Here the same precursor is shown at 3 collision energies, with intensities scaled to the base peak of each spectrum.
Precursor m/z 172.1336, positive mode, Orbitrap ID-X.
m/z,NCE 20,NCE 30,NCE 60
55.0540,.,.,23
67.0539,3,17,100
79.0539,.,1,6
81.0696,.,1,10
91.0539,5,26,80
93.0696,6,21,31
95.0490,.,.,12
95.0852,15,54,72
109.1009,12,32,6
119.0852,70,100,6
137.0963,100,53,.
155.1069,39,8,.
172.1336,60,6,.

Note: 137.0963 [C9H13O+] is the top peak at low CE, replaced by 67.0539 [C5H7+] once the energy is high.
{"adduct": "[M+H]+", "fragments": "155.1069 C9H15O2+, 137.0963 C9H13O+, 119.0852 C9H11+, 109.1009 C8H13+, 95.0852 C7H11+, 95.0490 C6H7O+, 93.0696 C7H9+, 91.0539 C7H7+", "formula": "C9H17NO2", "smiles": "NC1CCCCC1CCC(=O)O", "name": "3-(2-aminocyclohexyl)propanoic acid"}
